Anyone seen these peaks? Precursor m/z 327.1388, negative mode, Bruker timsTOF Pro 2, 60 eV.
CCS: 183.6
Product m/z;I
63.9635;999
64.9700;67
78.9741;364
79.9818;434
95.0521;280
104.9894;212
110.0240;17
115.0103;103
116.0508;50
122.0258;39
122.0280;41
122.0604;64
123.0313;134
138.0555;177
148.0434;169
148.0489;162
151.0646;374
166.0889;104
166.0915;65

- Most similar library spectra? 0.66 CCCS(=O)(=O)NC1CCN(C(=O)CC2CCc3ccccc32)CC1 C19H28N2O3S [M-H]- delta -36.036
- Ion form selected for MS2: [M-H]-
- Formulas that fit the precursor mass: C15H24N2O4S (+1.2 ppm), C10H19F3N6O3 (-3.0 ppm), C15H24F4OS (-7.1 ppm), C12H28N2O4S2 (-9.1 ppm); 49 CHNOPSFCl formulas within 10 ppm
- Composition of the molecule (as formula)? C15H24N2O4S
- Fragment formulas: 151.0646 C8H9NO2-, 79.9818 H2NO2S-, 63.9635 O2S-
- Present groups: amide; sulfonamide; piperidine; furan
- Connectivity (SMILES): CCCS(=O)(=O)NC1CCN(C(=O)c2ccoc2CC)CC1
